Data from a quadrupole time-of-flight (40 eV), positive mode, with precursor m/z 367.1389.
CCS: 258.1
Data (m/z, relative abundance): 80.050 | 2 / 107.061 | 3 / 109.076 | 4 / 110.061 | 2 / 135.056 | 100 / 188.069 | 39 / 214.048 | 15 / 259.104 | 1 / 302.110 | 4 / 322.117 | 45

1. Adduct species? [M+H]+
2. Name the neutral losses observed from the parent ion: CH3NO (formamide (or NH3 + CO)) to 322.117
3. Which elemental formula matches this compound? C17H17F3N4O2
4. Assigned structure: CC(NC(=O)c1cnn2c1CCC2)(C(N)=O)c1cccc(C(F)(F)F)c1
